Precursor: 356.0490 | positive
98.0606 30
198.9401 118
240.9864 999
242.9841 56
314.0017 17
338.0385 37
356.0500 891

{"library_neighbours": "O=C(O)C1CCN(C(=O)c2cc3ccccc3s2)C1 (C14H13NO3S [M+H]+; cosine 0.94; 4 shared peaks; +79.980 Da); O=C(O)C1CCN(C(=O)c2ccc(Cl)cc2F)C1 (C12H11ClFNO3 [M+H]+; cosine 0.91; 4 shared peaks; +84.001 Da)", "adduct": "[M+H]+", "formula": "C15H18BrNO4", "precursor_ion": "C15H19BrNO4+", "smiles": "CC(C)Oc1cc(Br)cc(C(=O)N2CCC(C(=O)O)C2)c1", "instrument": "Bruker timsTOF Pro 2", "collision_energy": "20 eV", "ccs": "179.5"}
